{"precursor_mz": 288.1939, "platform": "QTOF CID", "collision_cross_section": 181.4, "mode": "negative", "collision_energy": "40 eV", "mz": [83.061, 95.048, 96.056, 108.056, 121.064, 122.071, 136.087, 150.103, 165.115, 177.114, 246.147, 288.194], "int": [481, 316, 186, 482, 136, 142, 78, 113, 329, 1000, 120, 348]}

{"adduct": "[M-H]-", "formula": "C14H23N7", "smiles": "CCCn1ncnc1CN1CCCCC1c1n[nH]c(C)n1"}
